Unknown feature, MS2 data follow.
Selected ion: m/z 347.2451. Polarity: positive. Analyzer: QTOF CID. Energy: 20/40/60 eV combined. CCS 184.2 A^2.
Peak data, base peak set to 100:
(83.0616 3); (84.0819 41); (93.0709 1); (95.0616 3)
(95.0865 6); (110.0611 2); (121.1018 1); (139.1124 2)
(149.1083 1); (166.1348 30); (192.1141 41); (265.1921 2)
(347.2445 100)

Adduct [M+H]+ -> M = 347.2451 - 1.0073 = 346.2378 Da
We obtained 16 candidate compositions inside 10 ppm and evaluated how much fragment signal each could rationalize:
C16H31FN4O3 -0.6 ppm, 100%
C12H30N10S +0.8 ppm, 100%
C19H30N4O2 +2.7 ppm, 100%
Candidates C19H30N4O2 and C12H30N10S share identical fragment coverage; final call C19H30N4O2 (+2.7 ppm, RDBE 7).
Identify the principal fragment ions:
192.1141 C10H14N3O+, loss of C9H17NO
166.1348 C9H16N3+, loss of C10H15NO2
95.0865 C7H11+, loss of C12H20N4O2
84.0819 C5H10N+, loss of C14H21N3O2; tetrahydropyridinium (piperidine type)
Substructure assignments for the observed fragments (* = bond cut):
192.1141 *C(=O)N1CCCC(n2cc(C)cn2)C1
166.1348 *N1CCCC(n2cc(C)cn2)C1
84.0819 *C1CCCN(*)C1
It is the C19H30N4O2 compound drawn as Cc1cnn(C2CCCN(C(=O)NC3CCCC34CCOCC4)C2)c1.
